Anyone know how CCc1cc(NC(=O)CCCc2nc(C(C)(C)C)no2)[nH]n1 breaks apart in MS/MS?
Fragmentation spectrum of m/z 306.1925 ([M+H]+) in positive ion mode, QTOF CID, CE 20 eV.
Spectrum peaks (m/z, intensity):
tall	112.0873 [C5H10N3+] 195.1138 [C10H15N2O2+] 306.1930 [C15H24N5O2+]
medium	139.0509 [C6H7N2O2+] 208.1091 [C10H14N3O2+]
short	288.1819 [C15H22N5O+]
CCS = 177.0
